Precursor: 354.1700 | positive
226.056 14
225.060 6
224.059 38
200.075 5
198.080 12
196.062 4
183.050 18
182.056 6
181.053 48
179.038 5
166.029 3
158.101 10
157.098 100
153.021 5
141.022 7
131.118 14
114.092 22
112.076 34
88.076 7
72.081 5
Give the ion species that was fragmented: [M+H]+
What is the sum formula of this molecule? C16H24ClN5O2
Inferred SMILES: CN1CCOC(CNC(=O)NC2CCN(c3ncccc3Cl)C2)C1
Give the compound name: 3-[1-(3-chloropyridin-2-yl)pyrrolidin-3-yl]-1-[(4-methylmorpholin-2-yl)methyl]urea
Instrument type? Bruker timsTOF Pro 2
CE: 40 eV
Collision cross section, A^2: 180.9
